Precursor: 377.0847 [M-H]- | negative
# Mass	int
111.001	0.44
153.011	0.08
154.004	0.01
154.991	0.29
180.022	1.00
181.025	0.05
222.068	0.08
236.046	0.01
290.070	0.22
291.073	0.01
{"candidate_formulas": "C17H19ClN4O2S (+0.7 ppm), C25H15ClN2 (-1.1 ppm), C16H17F3O7 (-1.7 ppm), C13H23N4O3PS2 (-7.8 ppm), C11H17F3N2O9 (+8.9 ppm); 157 CHNOPSFCl formulas within 10 ppm", "formula": "C17H19ClN4O2S", "precursor_ion": "C17H18ClN4O2S-", "groups": "amide; benzene ring; piperidine; aryl chloride", "smiles": "CCc1nnc(NC(=O)C2CCCN(C(=O)c3ccc(Cl)cc3)C2)s1", "name": "1-(4-chlorobenzoyl)-N-(5-ethyl-1,3,4-thiadiazol-2-yl)piperidine-3-carboxamide", "instrument": "Bruker timsTOF Pro 2", "collision_energy": "60 eV", "ccs": "190.4"}
